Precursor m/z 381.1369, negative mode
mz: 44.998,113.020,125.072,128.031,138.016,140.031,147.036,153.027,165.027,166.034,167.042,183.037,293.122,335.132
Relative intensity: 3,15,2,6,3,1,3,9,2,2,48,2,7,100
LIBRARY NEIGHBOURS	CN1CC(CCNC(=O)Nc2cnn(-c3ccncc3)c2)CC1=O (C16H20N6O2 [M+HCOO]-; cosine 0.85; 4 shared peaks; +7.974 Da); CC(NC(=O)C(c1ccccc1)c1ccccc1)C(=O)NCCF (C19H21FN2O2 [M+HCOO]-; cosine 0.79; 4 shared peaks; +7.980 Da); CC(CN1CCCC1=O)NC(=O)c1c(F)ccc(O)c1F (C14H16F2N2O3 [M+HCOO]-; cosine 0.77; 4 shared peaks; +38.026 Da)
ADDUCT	[M+HCOO]-
NEUTRAL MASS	336.1398
FORMULA	C16H18F2N4O2
NEUTRAL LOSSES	CH2O2 (formic acid from the adduct) to 335.132
SMILES	C(C(=O)NC1CCN(C(C)=O)CC1)n1cnc2cc(F)c(F)cc21
INSTRUMENT	Orbitrap ID-X, MSn scans merged into one pseudo-MS2
COLLISION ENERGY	NCE 15/20/40/60 merged
